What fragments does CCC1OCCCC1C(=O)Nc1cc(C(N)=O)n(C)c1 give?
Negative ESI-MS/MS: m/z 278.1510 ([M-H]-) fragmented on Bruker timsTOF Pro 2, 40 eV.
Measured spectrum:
- low abundance (≤ 5 %): 99.044 [C5H7O2-]	132.020 [C6H2N3O-]	191.082 [C10H11N2O2-]	278.152 [C14H20N3O3-]
- less abundant (5–30 %): 95.062 [C5H7N2-]	107.025 [C5H3N2O-]	121.041 [C6H5N2O-]	138.068 [C6H8N3O-]	205.135 [C12H17N2O-]
- abundant (> 30 %): 123.044 [C7H7O2-]	150.031 [C6H4N3O2-]
CCS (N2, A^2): 174.3
